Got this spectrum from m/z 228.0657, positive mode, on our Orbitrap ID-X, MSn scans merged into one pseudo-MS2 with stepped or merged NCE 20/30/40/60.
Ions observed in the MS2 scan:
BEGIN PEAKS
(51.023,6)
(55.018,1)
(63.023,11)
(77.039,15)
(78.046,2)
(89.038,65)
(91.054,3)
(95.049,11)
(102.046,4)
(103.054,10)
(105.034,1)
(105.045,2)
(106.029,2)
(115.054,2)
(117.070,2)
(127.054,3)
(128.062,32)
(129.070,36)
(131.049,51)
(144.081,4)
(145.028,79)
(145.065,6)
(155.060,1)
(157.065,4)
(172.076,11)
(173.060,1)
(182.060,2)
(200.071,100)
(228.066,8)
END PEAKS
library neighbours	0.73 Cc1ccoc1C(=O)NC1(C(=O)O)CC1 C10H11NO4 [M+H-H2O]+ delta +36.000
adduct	[M+H-H2O]+
formula	C13H11NO4
fragments	200.071 C12H10NO2+, 172.076 C11H10NO+, 145.028 C9H5O2+, 89.038 C7H5+, 77.039 C6H5+
smiles	O=C(NC1(C(=O)O)CC1)c1cc2ccccc2o1
